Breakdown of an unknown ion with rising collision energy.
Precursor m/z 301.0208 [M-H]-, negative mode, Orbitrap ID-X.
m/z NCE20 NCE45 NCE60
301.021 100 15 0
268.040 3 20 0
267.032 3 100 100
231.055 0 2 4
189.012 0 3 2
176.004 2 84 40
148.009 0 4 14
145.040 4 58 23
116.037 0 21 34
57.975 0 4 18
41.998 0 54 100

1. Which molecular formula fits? C15H11ClN2OS
2. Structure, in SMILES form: c1ccc2[nH]c(SCc3cccc(Cl)c3)nc(=O)c2c1
